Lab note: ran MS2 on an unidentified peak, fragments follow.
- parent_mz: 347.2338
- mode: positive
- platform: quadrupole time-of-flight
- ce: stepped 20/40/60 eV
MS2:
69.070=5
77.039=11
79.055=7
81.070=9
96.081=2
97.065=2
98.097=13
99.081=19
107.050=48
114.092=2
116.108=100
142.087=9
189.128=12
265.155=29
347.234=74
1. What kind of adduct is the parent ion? [M+H]+
2. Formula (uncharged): C20H30N2O3
3. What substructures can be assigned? alcohol; urea; benzene ring; pyrrolidine
4. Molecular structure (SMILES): O=C(NCc1cccc(OC2CCCCC2)c1)N1CCC(CCO)C1
